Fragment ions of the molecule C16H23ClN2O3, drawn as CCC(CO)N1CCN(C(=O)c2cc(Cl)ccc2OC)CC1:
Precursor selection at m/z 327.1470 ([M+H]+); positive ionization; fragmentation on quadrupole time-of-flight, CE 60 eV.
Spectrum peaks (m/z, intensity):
m/z|height|assignment
75.0230|12|C6H3+
77.0385|19|C6H5+
97.9920|10|C5H3Cl+
111.0000|82|C6H4Cl+
125.9871|100|C6H3ClO+
139.0028|6|
153.9823|26|C7H3ClO2+
169.0059|61|C8H6ClO2+
